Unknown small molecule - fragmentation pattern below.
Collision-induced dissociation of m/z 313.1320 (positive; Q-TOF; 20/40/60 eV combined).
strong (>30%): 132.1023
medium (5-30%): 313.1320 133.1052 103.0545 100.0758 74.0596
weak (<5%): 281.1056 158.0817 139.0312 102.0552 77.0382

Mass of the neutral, [M+H]+ basis: 313.1320 - 1.0073 = 312.1247 Da
Mass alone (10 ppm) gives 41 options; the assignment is C15H21ClN2O3, error +2.1 ppm, RDBE 6.
Proposed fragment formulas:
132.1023 C6H14NO2+, loss of C9H8ClNO
103.0545 C8H7+, loss of C7H15ClN2O3
102.0552 C4H8NO2+, loss of C11H14ClNO
100.0758 C5H10NO+, loss of C10H12ClNO2; methylene-morpholinium
74.0596 C3H8NO+, loss of C12H14ClNO2
On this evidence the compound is N-[2-(2-chlorophenyl)ethyl]-2-(methoxymethyl)morpholine-4-carboxamide (C15H21ClN2O3), SMILES COCC1CN(C(=O)NCCc2ccccc2Cl)CCO1.
